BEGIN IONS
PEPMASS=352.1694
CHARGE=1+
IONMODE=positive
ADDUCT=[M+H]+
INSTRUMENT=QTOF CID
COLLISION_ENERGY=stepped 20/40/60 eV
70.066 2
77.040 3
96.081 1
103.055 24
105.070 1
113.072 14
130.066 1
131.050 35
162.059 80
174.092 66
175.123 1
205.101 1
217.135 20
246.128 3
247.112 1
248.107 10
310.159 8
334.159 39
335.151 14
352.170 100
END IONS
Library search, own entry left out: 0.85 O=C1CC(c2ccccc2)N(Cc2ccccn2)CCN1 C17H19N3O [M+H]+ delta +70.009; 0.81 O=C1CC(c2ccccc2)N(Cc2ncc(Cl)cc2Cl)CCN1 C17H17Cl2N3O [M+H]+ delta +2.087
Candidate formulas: C17H25N3O3S (+1.3 ppm), C22H22FNO2 (-3.8 ppm), C19H23F2NO3 (-7.1 ppm), C14H27Cl2N5O (+8.1 ppm), C12H23F2N7OS (-9.0 ppm); 49 CHNOPSFCl formulas within 10 ppm
Based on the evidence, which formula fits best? C17H25N3O3S
Precursor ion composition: C17H26N3O3S+
What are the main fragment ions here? 334.159 C17H24N3O2S+; 174.092 C11H12NO+; 162.059 C6H12NO2S+; 131.050 C9H7O+; 103.055 C8H7+
Any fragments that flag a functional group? 77.040 = phenyl
Give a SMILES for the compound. N1CCN(CCN2CCS(=O)(=O)CC2)C(c2ccccc2)CC1=O
